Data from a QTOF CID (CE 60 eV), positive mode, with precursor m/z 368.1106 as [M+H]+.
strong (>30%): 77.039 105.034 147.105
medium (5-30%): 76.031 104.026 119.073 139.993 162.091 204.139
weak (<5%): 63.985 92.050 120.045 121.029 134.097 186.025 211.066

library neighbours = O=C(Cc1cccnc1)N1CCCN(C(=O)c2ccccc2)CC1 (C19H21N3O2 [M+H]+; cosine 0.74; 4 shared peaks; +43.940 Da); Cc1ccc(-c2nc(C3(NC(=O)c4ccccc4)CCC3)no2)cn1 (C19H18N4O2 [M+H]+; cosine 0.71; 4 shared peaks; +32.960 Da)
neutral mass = 367.1024
candidate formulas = C8H23ClFN7O2S2 (+1.6 ppm), C16H21N3O3S2 (+2.4 ppm), C13H14F5N5O2 (-9.4 ppm); 112 CHNOPSFCl formulas within 10 ppm
formula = C16H21N3O3S2
fragments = 105.034 C7H5O+; 77.039 C6H5+; 76.031 C6H4+
groups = amide; sulfonamide; benzene ring; thiazole
smiles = CCCN(CCC)S(=O)(=O)c1ccc(C(=O)Nc2nccs2)cc1
